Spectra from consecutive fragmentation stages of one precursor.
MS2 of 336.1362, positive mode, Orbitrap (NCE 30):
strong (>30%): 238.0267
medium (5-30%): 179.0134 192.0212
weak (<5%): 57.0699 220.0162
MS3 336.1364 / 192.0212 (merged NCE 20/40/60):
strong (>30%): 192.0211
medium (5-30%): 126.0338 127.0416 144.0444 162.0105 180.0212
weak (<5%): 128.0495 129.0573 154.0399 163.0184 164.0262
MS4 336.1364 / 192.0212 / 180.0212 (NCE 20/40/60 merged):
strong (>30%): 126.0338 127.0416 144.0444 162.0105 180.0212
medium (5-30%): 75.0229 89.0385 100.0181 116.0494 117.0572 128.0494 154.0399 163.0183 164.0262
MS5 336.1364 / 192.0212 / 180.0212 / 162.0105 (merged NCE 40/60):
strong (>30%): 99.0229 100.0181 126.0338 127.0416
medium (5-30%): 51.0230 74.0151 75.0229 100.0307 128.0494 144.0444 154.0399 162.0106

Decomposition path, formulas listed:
C18H23ClNO3+, minus C8H16O2 gives C10H7ClNO+, minus C gives C9H7ClNO+, minus H2O gives C9H5ClN+
Q: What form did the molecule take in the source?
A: [M+H]+
Q: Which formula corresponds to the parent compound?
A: C18H22ClNO3
Q: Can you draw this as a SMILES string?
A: CCCCCC(C)OC(=O)COc1ccc(Cl)c2cccnc12
Q: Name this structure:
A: Cloquintocet-mexyl
